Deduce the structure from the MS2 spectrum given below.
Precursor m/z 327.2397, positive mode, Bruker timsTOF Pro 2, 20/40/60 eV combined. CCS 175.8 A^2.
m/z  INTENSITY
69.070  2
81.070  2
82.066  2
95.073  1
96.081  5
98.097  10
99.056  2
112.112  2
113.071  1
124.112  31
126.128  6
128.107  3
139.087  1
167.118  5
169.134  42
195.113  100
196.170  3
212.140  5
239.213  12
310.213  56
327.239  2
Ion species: [M+H]+. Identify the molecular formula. C16H30N4O3. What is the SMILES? CC1CN(CC2CCN(C(C)C(=O)NC(N)=O)CC2)CC(C)O1.
